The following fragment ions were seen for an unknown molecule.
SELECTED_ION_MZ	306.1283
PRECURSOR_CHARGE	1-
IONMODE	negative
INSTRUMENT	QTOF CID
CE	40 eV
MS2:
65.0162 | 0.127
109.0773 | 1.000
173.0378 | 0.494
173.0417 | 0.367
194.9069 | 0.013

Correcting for [M-H]-, the parent compound comes out at 306.1283 + 1.0073 = 307.1356 Da.
Mass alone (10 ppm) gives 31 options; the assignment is C15H21N3O2S, error +0.4 ppm, RDBE 7.
My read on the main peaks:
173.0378 C6H9N2O2S-, loss of C9H11N
109.0773 C6H9N2-, loss of C9H11NO2S
65.0162 C3HN2-, loss of C12H19NO2S
Assign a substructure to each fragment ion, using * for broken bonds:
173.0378 *S(=O)(=O)c1cn(C(C)C)cn1
109.0773 *c1cn(C(C)C)cn1
65.0162 *c1cn(*)cn1
The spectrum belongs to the C15H21N3O2S compound CCc1cccc(C)c1NS(=O)(=O)c1cn(C(C)C)cn1.
